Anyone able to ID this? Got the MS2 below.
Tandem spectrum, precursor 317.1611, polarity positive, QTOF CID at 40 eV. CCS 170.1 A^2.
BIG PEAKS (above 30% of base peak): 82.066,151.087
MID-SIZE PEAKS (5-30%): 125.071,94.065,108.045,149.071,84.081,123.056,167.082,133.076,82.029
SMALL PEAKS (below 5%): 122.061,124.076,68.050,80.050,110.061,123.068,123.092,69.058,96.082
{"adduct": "[M+H]+", "precursor_ion": "C16H21N4O3+", "fragments": "151.087 C8H11N2O+, 125.071 C6H9N2O+, 108.045 C6H6NO+, 94.065 C6H8N+, 82.066 C5H8N+", "formula": "C16H20N4O3", "groups": "amide, tertiary amine, pyridine, pyrrolidine", "name": "N-{[4-({1-[(1,2-oxazol-3-yl)methyl]pyrrolidin-3-yl}oxy)pyridin-2-yl]methyl}acetamide", "smiles": "c1conc1CN1CCC(Oc2ccnc(CNC(C)=O)c2)C1"}
